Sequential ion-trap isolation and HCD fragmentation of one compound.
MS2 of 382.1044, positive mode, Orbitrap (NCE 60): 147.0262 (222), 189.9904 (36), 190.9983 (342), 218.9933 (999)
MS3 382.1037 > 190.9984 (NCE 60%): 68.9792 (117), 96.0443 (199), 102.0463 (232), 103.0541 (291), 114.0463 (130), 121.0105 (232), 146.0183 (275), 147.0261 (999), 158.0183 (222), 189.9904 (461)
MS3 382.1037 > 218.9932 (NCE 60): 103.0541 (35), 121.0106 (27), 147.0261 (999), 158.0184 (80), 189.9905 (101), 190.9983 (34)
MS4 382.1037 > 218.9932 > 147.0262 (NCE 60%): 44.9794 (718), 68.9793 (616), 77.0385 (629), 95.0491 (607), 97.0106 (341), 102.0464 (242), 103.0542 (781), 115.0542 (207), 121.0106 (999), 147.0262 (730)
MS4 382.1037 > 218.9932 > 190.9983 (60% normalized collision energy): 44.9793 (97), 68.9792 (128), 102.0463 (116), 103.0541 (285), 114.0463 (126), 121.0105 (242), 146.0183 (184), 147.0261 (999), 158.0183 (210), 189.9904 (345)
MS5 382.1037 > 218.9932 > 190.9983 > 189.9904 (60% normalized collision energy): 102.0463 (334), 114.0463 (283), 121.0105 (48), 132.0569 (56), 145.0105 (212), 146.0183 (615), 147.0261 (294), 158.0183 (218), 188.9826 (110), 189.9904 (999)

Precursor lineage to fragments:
C20H20N3OS2+ -(C10H13N3O)-> C10H7S2+
C20H20N3OS2+ -(C9H13N3)-> C11H7OS2+ -(CO)-> C10H7S2+ -(H)-> C10H6S2+
Adduct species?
[M+H]+
Elemental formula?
C20H19N3OS2
Assigned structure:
O=C(c1cc2c(s1)-c1ccsc1CC2)N1CCN(c2ccccn2)CC1
